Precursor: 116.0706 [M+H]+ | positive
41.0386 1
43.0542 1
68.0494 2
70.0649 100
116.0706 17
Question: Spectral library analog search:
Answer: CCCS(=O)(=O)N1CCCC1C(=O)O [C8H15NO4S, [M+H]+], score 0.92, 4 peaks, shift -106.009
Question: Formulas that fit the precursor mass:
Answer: C5H9NO2 (0.0 ppm)
Question: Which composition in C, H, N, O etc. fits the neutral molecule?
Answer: C5H9NO2
Question: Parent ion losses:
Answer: CH2O2 (formic acid (or H2O + CO)) to 70.0649
Question: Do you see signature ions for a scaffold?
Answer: 70.0649 = pyrrolinium (proline/pyrrolidine immonium)
Question: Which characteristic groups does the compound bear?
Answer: carboxylic acid; secondary amine; pyrrolidine
Question: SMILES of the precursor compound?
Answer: O=C(O)C1CCCN1
Question: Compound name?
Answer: D-proline
Question: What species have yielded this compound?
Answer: Caenorhabditis elegans, Triticum aestivum and others
Question: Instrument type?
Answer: Orbitrap ID-X
Question: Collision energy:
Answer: NCE 20/30/60 merged
